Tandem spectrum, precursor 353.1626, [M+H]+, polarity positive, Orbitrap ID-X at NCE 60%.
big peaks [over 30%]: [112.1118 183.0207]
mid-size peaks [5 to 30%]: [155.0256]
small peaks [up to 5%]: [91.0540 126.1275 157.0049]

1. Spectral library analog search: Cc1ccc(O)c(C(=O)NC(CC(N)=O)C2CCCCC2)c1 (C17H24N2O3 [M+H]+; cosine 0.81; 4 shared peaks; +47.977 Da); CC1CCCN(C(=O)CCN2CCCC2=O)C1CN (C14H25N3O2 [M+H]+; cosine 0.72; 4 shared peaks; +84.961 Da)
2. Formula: C18H25ClN2O3
3. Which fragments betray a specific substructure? 91.0540 = benzyl/tropylium
4. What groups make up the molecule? amide; secondary amine; benzene ring; piperidine; aryl chloride
5. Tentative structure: c1c(CC(=O)N2CCC(CCNC)CC2)cc(Cl)c2c1OCCO2
